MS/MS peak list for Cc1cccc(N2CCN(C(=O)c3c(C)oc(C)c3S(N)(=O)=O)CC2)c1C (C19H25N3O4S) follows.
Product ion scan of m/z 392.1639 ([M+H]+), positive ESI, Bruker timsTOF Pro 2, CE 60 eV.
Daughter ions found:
{"mzs": [110.0604, 139.0394, 202.0175, 138.0318, 148.1126, 137.0239, 133.0887, 165.9962],
 "intensities": [100, 93, 77, 52, 41, 35, 32, 22]}
